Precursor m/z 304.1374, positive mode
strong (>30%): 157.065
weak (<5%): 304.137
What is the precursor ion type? [M+H]+. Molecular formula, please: C17H21NO2S. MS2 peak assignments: 157.065 C11H9O+. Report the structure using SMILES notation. CC1CN(C(=O)c2ccc3c(c2)CCC=C3)CC(C)S1=O. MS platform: Bruker timsTOF Pro 2. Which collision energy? 20 eV. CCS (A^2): 173.4.
